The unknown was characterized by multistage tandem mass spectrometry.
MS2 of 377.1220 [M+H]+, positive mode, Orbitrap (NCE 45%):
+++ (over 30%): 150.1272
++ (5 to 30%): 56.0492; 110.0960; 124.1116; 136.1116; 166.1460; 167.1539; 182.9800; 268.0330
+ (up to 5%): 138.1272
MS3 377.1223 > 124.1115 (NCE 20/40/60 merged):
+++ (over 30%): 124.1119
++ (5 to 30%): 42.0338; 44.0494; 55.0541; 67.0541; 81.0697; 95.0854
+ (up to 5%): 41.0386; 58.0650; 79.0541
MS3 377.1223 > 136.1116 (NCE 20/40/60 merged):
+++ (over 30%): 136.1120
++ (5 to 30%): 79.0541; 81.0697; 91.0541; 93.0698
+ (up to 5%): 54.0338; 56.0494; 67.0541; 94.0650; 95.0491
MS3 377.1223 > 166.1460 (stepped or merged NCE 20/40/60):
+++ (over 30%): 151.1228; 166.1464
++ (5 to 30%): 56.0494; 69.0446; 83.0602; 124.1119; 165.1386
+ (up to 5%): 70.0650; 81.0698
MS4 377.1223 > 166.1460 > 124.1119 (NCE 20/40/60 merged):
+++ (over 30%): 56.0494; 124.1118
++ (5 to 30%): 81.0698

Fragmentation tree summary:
C19H26BrN2O+ -(C11H12BrNO)-> C8H14N+
C19H26BrN2O+ -(C10H12BrNO)-> C9H14N+
C19H26BrN2O+ -(C9H8BrO)-> C10H18N2+ -(C2H4N)-> C8H14N+
Which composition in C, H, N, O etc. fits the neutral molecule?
C19H25BrN2O
Structure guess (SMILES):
O=C(CCc1ccccc1Br)N1CC(N2CC3CCCC3C2)C1
